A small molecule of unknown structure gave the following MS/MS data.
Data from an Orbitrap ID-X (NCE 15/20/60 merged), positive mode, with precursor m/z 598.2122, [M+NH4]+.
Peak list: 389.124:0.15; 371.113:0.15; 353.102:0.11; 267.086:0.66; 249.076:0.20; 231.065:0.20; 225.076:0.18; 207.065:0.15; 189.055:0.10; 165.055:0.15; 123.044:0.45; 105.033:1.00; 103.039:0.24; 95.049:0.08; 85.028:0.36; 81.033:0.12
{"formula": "C27H32O14", "smiles": "O=C(OCC1OC(Oc2ccc(O)cc2COC(=O)C2(O)C(O)CCC(O)C2O)C(O)C(O)C1O)c1ccccc1"}
